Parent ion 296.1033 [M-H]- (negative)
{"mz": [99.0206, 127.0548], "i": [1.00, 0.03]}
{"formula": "C16H15N3O3", "precursor_ion": "C16H14N3O3-", "fragments": "127.0548 C10H7-; 99.0206 C3H3N2O2-", "smiles": "c1cccc2cc(C(=O)NCCN3C(=O)CNC3=O)ccc12", "instrument": "Bruker timsTOF Pro 2", "collision_energy": "60 eV", "ccs": "172.8"}
